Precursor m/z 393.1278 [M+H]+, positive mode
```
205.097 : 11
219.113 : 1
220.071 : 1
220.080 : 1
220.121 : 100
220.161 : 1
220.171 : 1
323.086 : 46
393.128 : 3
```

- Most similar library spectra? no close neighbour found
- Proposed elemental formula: C19H21FN2O4S
- Which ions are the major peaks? 323.086 C15H16FN2O3S+; 220.121 C12H16N2O2+; 205.097 C11H13N2O2+
- Which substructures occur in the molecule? lactam, aniline nitrogen, sulfonamide, benzene ring, aryl fluoride
- Annotation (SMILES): CC1(C)COc2ccc(NS(=O)(=O)c3ccc(F)cc3C)cc2N(C)C1=O
- Which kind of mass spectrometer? Orbitrap ID-X
- Energy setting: 20% (normalized)
